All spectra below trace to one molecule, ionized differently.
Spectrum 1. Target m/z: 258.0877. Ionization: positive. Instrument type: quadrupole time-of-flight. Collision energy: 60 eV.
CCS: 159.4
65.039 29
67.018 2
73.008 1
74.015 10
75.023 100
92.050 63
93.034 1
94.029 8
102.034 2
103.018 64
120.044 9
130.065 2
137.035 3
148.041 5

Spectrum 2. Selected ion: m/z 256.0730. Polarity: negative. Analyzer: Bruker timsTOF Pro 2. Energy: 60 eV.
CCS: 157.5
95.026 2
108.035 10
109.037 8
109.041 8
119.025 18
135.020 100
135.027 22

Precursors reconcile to 257.0804 from 258.0877 as [M+H]+, 257.0803 from 256.0730 as [M-H]-.
1. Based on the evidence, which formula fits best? C13H11N3O3
2. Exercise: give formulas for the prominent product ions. from the [M-H]- precursor, 135.020 C6H3N2O2-, 119.025 C6H3N2O-, 109.041 C5H5N2O-, 108.035 C5H4N2O-
3. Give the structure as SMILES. NC(=O)c1cccc(C(=O)Nc2ncccc2O)c1
4. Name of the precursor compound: N1-(3-hydroxypyridin-2-yl)benzene-1,3-dicarboxamide
